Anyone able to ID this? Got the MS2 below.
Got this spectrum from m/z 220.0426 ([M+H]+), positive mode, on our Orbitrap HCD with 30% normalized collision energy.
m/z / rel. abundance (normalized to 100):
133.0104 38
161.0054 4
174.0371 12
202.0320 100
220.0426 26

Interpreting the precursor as [M+H]+ gives M = 220.0426 - 1.0073, i.e. 219.0353 Da.
Mass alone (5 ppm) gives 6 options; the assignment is C11H9NO2S, error -0.3 ppm, RDBE 8.
Observed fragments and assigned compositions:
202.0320 C11H8NOS+, loss of water (H2O)
174.0371 C10H8NS+, loss of formic acid (or H2O + CO) (CH2O2)
Q: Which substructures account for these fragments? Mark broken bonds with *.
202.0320 *C(=O)c1sc(C)nc1-c1ccccc1
174.0371 *c1sc(C)nc1-c1ccccc1
With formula C11H9NO2S, the structure that explains the spectrum is Cc1nc(-c2ccccc2)c(C(=O)O)s1.
